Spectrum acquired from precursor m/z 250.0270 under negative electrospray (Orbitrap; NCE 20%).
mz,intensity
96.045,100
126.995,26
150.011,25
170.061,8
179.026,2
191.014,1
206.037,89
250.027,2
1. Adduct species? [M-H]-
2. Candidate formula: C12H10ClNO3
3. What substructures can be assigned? carboxylic acid; benzene ring; aryl chloride
4. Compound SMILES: CCc1onc(-c2ccccc2Cl)c1C(=O)O
